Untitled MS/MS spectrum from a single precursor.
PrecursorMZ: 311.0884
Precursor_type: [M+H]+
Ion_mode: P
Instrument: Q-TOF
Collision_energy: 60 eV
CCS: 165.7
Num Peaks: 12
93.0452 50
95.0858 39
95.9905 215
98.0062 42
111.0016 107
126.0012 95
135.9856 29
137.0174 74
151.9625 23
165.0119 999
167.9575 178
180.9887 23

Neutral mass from [M+H]+: 311.0884 - 1.0073 = 310.0811 Da.
Of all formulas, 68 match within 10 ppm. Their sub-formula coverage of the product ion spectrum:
C14H18N2O2S2 +0.5 ppm, 100%
C10H14F3N4O2P +1.5 ppm, 100%
C9H19ClN6S2 +3.3 ppm, 94%
C9H13F3N6OS -4.0 ppm, 88%
Parsimony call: C14H18N2O2S2 (+0.5 ppm, RDBE 7) beats C10H14F3N4O2P, which covers the fragments equally but needs more heteroatom kinds.
Major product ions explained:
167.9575 C6H2NOS2+, loss of C8H17NO
165.0119 C7H5N2OS+, loss of C7H14OS
137.0174 C6H5N2S+, loss of C8H14O2S
95.0858 C7H11+, loss of C7H8N2O2S2
Candidate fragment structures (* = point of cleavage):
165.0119 *c1nc2ccsc2c(=O)n1C
Everything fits CC(Sc1nc2ccsc2c(=O)n1C)C1CCOCC1, a C14H18N2O2S2 molecule.
